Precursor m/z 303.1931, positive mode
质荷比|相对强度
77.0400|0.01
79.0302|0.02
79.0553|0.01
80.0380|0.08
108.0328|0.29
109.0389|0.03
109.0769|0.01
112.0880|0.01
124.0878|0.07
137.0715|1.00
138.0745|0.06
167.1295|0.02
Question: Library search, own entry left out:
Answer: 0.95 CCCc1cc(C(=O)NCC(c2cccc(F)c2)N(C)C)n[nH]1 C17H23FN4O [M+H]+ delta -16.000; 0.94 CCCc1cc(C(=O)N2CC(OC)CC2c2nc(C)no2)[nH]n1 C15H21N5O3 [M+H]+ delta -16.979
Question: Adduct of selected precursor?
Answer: [M+H]+
Question: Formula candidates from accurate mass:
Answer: C15H22N6O (+1.0 ppm), C10H22F4N6 (+5.3 ppm), C14H26N2O5 (+5.5 ppm), C17H28F2S (-7.1 ppm); 16 CHNOPSFCl formulas within 10 ppm
Question: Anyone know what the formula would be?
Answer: C15H22N6O
Question: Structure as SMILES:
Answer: CCCc1cc(C(=O)N2CCn3c(nnc3C(C)C)C2)[nH]n1
Question: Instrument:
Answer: Bruker timsTOF Pro 2
Question: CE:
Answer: 60 eV
Question: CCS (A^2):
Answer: 180.0
